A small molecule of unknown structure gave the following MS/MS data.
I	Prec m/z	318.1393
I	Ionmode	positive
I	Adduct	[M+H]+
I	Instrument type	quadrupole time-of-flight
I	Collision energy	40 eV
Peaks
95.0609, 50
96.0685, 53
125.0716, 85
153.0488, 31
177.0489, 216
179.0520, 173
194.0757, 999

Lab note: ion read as [M+H]+, so M = 318.1393 - 1.0073 = 317.1320 Da.
A 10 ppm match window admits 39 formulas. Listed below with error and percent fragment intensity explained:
C10H14F3N9 -1.3 ppm, 100%
C15H19N5OS +3.1 ppm, 100%
C11H19N5O6 -4.8 ppm, 100%
C12H17F2N5O3 +6.6 ppm, 100%
C14H18F3N3O2 -9.7 ppm, 100%
Coverage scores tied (C15H19N5OS, C10H14F3N9); formula set to C15H19N5OS (+3.1 ppm, RDBE 9).
Consistent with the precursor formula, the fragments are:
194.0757 C9H12N3S+, loss of C6H8N2O
177.0489 C9H9N2S+, loss of C6H11N3O
125.0716 C6H9N2O+, loss of C9H11N3S
96.0685 C5H8N2+, loss of C10H12N3OS
95.0609 C5H7N2+, loss of C10H13N3OS
The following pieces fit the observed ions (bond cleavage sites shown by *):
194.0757 *Nc1nc(C)nc2sc(CC)cc12
177.0489 *c1nc(C)nc2sc(CC)cc12
125.0716 *C(CO)c1ccnn1C
96.0685 *C(*)c1ccnn1C
The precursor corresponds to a C15H19N5OS species with structure CCc1cc2c(NC(CO)c3ccnn3C)nc(C)nc2s1.
